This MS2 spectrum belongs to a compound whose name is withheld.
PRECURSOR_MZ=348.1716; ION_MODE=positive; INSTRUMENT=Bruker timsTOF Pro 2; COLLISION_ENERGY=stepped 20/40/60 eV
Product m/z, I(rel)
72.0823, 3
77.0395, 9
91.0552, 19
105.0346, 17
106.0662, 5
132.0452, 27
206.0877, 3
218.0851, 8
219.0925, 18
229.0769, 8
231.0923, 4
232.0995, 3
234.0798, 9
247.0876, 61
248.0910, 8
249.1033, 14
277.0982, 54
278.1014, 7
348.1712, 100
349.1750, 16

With [M+H]+ as the ion type, we get M = 348.1716 - 1.0073 = 347.1643.
Even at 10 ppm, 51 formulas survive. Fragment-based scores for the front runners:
C12H23FN7O2P +2.4 ppm, 82%
C21H21N3O2 +2.7 ppm, 87%
C13H22F5N3O2 +3.2 ppm, 79%
C11H19F2N9O2 +3.9 ppm, 82%
C14H18FN9O +7.2 ppm, 87%
Rather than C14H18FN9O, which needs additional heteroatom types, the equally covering C21H21N3O2 is selected (+2.7 ppm, RDBE 13).
MS2 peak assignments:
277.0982 C17H13N2O2+, loss of pyrrolidine (C4H9N)
249.1033 C16H13N2O+, loss of C5H9NO
247.0876 C16H11N2O+, loss of C5H11NO
234.0798 C15H10N2O+, loss of C6H12NO
219.0925 C15H11N2+, loss of C6H11NO2
132.0452 C8H6NO+, loss of C13H16N2O
105.0346 C7H5O+, loss of C14H17N3O
91.0552 C7H7+, loss of C14H15N3O2; benzyl/tropylium
77.0395 C6H5+, loss of C15H17N3O2; phenyl
Fragment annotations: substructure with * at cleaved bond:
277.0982 *Cc1ccccc1NC(=O)c1cc(-c2ccccc2)on1
132.0452 *Cc1ccccc1NC(*)=O
91.0552 *Cc1ccccc1*
77.0395 *c1ccccc1
Hence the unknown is O=C(Nc1ccccc1CN1CCCC1)c1cc(-c2ccccc2)on1, corresponding to C21H21N3O2.
